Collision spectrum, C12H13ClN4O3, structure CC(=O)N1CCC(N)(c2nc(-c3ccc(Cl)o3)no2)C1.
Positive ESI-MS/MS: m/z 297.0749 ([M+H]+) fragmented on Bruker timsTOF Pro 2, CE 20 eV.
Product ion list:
- Small peaks, below 5%: 115.0064,212.0229 [C8H7ClN3O2+]
- Mid-size peaks, 5-30%: 155.0825,255.0651 [C10H12ClN4O2+],297.0766 [C12H14ClN4O3+]
- Big peaks, above 30% of base peak: 85.0769 [C4H9N2+],127.0872 [C6H11N2O+]
CCS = 170.0
